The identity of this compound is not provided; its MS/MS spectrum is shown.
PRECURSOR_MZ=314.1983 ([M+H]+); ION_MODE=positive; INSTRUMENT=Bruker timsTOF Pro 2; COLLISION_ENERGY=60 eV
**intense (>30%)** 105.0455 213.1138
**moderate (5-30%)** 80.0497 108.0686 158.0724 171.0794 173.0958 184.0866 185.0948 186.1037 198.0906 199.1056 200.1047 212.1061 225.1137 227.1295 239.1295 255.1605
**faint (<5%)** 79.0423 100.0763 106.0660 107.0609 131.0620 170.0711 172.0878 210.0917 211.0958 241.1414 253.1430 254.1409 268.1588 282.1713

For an [M+H]+ ion, the uncharged species has mass 314.1983 - 1.0073 = 313.1910 Da.
16 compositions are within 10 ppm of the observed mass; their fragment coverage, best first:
C17H23N5O +2.4 ppm, 94%
C9H27N7O3S +4.5 ppm, 70%
C15H28N3O2P -2.8 ppm, 65%
Top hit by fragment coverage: C17H23N5O [+2.4 ppm, RDBE 9]
Here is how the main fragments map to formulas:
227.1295 C13H15N4+, loss of C4H9NO
225.1137 C13H13N4+, loss of C4H11NO
213.1138 C12H13N4+, loss of C5H11NO
158.0724 C9H8N3+, loss of C8H16N2O
105.0455 C6H5N2+, loss of C11H19N3O
Assign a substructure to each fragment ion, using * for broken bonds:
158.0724 *c1cc(*)nc(-c2ccncc2)n1
105.0455 *c1cc(CC)nc(*)n1
The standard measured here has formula C17H23N5O and structure CCc1cc(N2CCN(CCO)CC2)nc(-c2ccncc2)n1.
